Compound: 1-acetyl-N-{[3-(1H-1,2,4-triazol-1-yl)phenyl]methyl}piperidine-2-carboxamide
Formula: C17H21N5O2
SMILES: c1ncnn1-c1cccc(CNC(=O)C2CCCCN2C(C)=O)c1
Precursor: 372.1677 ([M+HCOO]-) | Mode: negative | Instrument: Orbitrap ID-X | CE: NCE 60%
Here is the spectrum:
Peak m/z  Relative  label
44.9977   987
68.0249   84        C2H2N3-
117.0453  150
130.0532  34
144.0562  100       C8H6N3-
146.0718  734       C8H8N3-
152.0711  86        C8H10NO2-
158.0718  36        C9H8N3-
257.1403  1000      C14H17N4O-
284.1512  213       C15H18N5O-
